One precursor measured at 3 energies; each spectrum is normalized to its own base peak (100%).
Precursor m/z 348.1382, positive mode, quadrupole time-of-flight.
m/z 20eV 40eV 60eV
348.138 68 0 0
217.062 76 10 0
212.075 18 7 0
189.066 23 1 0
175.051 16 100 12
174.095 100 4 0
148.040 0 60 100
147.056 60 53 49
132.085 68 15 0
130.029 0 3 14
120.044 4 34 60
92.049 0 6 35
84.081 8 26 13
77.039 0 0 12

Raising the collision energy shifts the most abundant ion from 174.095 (C8H16NOS+) to 148.040 (C8H6NO2+).
PRECURSOR_TYPE: [M+H]+. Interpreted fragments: 217.062 C11H9N2O3+, 212.075 C10H14NO2S+, 189.066 C10H9N2O2+, 175.051 C9H7N2O2+, 174.095 C8H16NOS+, 148.040 C8H6NO2+, 147.056 C8H7N2O+, 132.085 C6H14NS+. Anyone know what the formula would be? C17H21N3O3S. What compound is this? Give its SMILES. CSC1CCN(C(=O)CC2NC(=O)c3ccccc3NC2=O)CC1.
